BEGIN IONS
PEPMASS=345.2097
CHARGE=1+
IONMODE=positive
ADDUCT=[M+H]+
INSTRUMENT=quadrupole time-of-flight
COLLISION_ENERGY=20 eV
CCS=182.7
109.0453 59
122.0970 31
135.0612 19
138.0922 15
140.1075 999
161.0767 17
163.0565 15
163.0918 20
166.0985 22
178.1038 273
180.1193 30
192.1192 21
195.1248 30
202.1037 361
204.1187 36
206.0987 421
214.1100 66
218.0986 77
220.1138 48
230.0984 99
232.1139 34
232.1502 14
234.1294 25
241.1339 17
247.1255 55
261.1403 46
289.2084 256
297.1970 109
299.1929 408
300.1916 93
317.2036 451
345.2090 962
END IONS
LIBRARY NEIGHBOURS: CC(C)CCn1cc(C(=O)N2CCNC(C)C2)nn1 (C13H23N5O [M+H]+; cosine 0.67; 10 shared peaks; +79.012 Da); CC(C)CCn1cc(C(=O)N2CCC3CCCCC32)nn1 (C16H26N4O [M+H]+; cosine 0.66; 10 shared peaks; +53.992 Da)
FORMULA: C19H25FN4O
PRECURSOR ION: C19H26FN4O+
GROUPS: amide; benzene ring; pyrrolidine; aryl fluoride
SMILES: c1(F)ccc(CC2CCCN2C(=O)c2cn(CCC(C)C)nn2)cc1
